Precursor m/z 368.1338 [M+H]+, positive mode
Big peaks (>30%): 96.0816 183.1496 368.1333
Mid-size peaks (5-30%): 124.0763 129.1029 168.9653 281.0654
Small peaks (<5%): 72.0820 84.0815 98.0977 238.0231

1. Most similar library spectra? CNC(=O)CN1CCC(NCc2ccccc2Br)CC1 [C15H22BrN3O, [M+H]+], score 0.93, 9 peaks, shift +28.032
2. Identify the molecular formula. C17H26BrN3O
3. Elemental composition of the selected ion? C17H27BrN3O+
4. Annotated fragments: 281.0654 C13H18BrN2+; 238.0231 C11H13BrN+; 183.1496 C10H19N2O+; 168.9653 C7H6Br+; 129.1029 C6H13N2O+; 124.0763 C7H10NO+; 96.0816 C6H10N+; 72.0820 C4H10N+
5. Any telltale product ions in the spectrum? 84.0815 = tetrahydropyridinium (piperidine type)
6. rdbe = 6
7. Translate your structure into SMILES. CCCNC(=O)CN1CCC(NCc2cccc(Br)c2)CC1
8. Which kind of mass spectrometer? Bruker timsTOF Pro 2
9. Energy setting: 20/40/60 eV combined
10. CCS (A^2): 182.9
